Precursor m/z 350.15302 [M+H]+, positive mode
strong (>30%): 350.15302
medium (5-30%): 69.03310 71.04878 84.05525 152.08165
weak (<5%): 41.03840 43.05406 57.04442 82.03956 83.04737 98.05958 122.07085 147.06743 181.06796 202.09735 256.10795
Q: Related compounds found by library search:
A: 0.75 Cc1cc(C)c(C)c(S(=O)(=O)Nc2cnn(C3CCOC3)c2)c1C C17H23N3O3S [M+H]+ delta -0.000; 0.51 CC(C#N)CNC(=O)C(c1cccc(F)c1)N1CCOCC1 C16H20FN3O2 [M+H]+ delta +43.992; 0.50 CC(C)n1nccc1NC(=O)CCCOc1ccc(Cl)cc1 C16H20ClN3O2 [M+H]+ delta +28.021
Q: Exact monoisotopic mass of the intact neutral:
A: 349.1460
Q: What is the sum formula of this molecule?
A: C17H23N3O3S
Q: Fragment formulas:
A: 152.08165 C7H10N3O+, 84.05525 C3H6N3+, 71.04878 C4H7O+
Q: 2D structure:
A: CC(C)(C)c1ccc(S(=O)(=O)Nc2cnn(C3CCOC3)c2)cc1
Q: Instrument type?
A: Orbitrap ID-X
Q: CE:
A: NCE 15/20/30/60 merged
